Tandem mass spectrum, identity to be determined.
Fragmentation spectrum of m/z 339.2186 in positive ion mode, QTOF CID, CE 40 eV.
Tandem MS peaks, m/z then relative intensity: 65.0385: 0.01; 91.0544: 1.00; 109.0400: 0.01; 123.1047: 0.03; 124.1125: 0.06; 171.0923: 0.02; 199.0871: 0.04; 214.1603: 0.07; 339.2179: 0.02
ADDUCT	[M+H]+
FORMULA	C20H26N4O
SMILES	CCC1(CNC(=O)c2ccnnc2)CCN(Cc2ccccc2)CC1
NAME	N-[(1-benzyl-4-ethylpiperidin-4-yl)methyl]pyridazine-4-carboxamide
